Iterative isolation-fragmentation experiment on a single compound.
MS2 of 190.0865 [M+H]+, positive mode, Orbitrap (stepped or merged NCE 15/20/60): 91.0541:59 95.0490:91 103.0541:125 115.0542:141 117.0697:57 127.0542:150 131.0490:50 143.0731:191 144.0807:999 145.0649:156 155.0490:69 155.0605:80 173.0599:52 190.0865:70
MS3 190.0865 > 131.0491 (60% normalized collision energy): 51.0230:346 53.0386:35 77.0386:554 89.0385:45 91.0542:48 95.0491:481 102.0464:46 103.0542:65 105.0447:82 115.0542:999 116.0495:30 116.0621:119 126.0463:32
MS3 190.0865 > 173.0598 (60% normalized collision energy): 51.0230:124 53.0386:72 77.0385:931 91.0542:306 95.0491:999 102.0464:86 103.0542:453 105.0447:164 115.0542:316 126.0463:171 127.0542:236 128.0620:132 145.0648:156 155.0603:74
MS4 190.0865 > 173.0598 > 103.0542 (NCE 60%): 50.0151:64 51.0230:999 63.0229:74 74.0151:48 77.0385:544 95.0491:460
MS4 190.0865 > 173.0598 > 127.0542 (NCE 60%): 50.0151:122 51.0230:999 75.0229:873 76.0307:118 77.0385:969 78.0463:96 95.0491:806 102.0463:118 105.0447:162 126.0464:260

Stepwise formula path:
C11H12NO2+ -(C2H5NO)-> C9H7O+
C11H12NO2+ -(H3N)-> C11H9O2+ -(C3H2O2)-> C8H7+
C11H12NO2+ -(H3N)-> C11H9O2+ -(CH2O2)-> C10H7+
Suggest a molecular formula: C11H11NO2. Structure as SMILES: C#Cc1ccc(CC(N)C(=O)O)cc1.
